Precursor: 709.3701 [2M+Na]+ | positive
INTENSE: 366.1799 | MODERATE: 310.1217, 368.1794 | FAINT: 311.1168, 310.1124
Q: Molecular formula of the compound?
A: C19H25N3O3
Q: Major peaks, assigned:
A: 366.1799 C19H25N3NaO3+
Q: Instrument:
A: Bruker timsTOF Pro 2
Q: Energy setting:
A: 60 eV
Q: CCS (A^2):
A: 258.6
